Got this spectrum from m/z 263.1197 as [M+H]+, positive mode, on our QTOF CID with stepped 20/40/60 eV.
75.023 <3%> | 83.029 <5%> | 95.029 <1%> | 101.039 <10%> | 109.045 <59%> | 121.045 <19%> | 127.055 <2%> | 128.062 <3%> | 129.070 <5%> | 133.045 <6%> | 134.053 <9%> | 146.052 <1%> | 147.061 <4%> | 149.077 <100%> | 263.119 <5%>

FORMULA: C14H15FN2O2
SMILES: COCc1noc(C2(c3cccc(F)c3)CCC2)n1
